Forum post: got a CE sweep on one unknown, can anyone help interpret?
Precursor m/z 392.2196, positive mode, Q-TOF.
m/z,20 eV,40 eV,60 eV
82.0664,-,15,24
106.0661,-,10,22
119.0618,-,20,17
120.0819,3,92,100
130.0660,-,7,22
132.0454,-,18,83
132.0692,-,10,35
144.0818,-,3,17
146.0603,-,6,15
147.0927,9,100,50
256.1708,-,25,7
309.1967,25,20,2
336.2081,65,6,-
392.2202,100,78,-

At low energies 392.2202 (C21H26N7O+) dominates the spectrum; 120.0819 (C8H10N+) does so at high energies.
adduct: [M+H]+
formula: C21H25N7O
name: 1-(1-{[1,2,3,4]tetrazolo[1,5-b]pyridazin-6-yl}piperidine-4-carbonyl)-1,2,3,4,5,6-hexahydro-1-benzazocine
smiles: O=C(C1CCN(c2ccc3nnnn3n2)CC1)N1CCCCCc2ccccc21
